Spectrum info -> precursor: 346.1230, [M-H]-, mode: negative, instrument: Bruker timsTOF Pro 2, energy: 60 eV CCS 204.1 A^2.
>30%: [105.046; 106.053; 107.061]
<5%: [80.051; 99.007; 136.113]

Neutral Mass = 347.1304
Formula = C17H21N3O3S
Precursor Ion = C17H20N3O3S-
Fragments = 107.061 C6H7N2-, 105.046 C6H5N2-
Smiles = CC(C)(C)n1cc(C2C(C(=O)O)CC(=O)N2Cc2ccsc2)cn1
